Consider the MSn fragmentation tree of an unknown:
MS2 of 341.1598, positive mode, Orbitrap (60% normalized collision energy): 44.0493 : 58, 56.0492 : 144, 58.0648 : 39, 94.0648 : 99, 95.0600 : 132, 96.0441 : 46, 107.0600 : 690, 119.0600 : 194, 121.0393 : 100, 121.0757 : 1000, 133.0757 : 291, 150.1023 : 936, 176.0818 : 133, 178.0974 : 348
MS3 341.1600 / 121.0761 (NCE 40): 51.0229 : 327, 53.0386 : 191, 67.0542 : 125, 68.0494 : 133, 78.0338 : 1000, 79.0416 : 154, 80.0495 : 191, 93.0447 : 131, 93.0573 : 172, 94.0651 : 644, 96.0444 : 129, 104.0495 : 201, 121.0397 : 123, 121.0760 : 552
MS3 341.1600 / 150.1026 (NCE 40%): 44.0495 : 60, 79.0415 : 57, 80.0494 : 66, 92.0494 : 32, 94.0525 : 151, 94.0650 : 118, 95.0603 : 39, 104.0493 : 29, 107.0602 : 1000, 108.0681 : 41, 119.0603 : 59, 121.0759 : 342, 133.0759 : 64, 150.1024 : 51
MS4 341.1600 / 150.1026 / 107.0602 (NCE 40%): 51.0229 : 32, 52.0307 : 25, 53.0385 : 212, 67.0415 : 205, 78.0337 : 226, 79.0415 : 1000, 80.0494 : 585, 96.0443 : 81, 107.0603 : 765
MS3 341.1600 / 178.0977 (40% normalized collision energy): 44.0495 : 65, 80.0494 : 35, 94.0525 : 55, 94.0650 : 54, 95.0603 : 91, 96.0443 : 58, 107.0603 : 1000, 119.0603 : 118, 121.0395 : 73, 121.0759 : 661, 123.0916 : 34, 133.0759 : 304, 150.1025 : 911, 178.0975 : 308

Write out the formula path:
C18H21N4O3+, minus C11H12N2O3 gives C7H9N2+
C18H21N4O3+, minus C10H9NO3 gives C8H12N3+, minus C2H5N gives C6H7N2+
C18H21N4O3+, minus C9H9NO2 gives C9H12N3O+
{"adduct": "[M+H]+", "formula": "C18H20N4O3", "smiles": "CCOc1ccc(NC(=O)N2CCN(c3cccnc3)C(=O)C2)cc1"}
